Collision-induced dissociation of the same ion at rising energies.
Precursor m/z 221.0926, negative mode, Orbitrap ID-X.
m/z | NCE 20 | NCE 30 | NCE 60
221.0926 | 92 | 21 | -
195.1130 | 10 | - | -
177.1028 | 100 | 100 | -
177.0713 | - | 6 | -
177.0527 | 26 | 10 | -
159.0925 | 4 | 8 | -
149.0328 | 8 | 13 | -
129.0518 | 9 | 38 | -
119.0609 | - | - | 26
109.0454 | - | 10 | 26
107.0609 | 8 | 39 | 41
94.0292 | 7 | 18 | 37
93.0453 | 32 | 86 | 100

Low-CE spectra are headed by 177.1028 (C10H13N2O-); high-CE spectra are headed by 93.0453 (C5H5N2-).
{"adduct": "[M-H]-", "fragments": "177.1028 C10H13N2O-; 119.0609 C7H7N2-; 107.0609 C6H7N2-; 94.0292 C5H4NO-; 93.0453 C5H5N2-", "formula": "C11H14N2O3", "smiles": "O=C(O)c1ccnc(N2CCCC2CO)c1"}
